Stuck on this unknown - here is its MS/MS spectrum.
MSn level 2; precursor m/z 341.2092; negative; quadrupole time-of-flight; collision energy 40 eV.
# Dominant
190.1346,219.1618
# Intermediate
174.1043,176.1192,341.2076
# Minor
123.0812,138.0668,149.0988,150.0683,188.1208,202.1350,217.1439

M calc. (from [M-H]-): 341.2092 + 1.0073 = 342.2165 Da
Accurate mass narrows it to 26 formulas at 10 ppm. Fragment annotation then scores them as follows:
C18H26N6O -1.0 ppm, 100%
C17H30N2O5 +2.9 ppm, 100%
C15H27FN6O2 -4.3 ppm, 100%
C16H31N4O2P -5.8 ppm, 100%
Coverage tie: C18H26N6O and C17H30N2O5. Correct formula C18H26N6O, mass error -1.0 ppm, RDBE 9.
Fragment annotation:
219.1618 C12H19N4-, loss of C6H6N2O
217.1439 C12H17N4-, loss of C6H8N2O
190.1346 C11H16N3-, loss of C7H9N3O
176.1192 C10H14N3-, loss of C8H11N3O
174.1043 C10H12N3-, loss of C8H13N3O
150.0683 C7H8N3O-, loss of C11H17N3
Hence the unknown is C1(C2CN(C(=O)c3n[nH]c(C)c3C)CC2c2nc(C(C)C)n[nH]2)CC1, corresponding to C18H26N6O.
